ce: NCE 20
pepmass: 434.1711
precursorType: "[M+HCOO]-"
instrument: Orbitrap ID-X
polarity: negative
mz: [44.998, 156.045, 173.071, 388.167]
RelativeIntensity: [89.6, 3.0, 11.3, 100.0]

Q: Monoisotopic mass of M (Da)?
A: 389.1739
Q: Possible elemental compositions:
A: C16H28FN5OS2 (+2.5 ppm), C23H23N3O3 (-2.7 ppm), C10H22F3N9O4 (-4.6 ppm); 45 CHNOPSFCl formulas within 5 ppm
Q: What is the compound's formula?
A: C23H23N3O3
Q: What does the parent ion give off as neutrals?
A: CH2O2 (formic acid from the adduct) to 388.167
Q: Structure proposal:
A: O=C1COCC(CC2CN(C(=O)Cn3ccc4ccccc43)c3ccccc32)N1
